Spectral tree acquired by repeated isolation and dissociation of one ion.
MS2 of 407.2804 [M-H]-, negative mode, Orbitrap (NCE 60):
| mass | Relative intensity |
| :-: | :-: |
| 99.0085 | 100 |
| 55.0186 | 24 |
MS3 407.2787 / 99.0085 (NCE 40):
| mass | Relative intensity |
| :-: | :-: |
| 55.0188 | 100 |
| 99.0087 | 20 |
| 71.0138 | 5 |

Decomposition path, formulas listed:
C24H39O5-, minus C20H36O2 gives C4H3O3-
{"formula": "C24H40O5", "smiles": "C=C1CCC2C(C)(C)C(O)CCC2(C)C1CCC(C)CCOC(=O)CCC(=O)O", "name": "4-((5-(6-Hydroxy-5,5,8a-trimethyl-2-methylenedecahydro-1-naphthalenyl)-3-methylpentyl)oxy)-4-oxobutanoic acid"}
